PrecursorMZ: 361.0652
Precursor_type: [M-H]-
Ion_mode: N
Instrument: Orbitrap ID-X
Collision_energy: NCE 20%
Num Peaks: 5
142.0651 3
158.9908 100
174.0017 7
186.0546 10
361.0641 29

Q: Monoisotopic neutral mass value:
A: 362.0737
Q: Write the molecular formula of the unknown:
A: C17H15FN2O4S
Q: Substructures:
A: carboxylic acid; sulfonamide; benzene ring; indole; aryl fluoride
Q: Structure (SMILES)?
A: O=C(O)C(Cc1c[nH]c2ccccc12)NS(=O)(=O)c1ccc(F)cc1
